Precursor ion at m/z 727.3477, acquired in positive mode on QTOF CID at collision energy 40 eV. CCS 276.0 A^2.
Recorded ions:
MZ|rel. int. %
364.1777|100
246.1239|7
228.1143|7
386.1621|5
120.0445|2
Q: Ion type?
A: [2M+H]+
Q: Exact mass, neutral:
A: 363.1695
Q: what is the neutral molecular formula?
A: C20H21N5O2
Q: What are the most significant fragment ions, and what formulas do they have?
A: 364.1777 C20H22N5O2+, 228.1143 C13H14N3O+
Q: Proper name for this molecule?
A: N-(4-carbamoylphenyl)-5-methyl-1-[2-(propan-2-yl)phenyl]-1H-1,2,4-triazole-3-carboxamide
Q: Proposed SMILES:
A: Cc1nc(C(=O)Nc2ccc(C(N)=O)cc2)nn1-c1ccccc1C(C)C
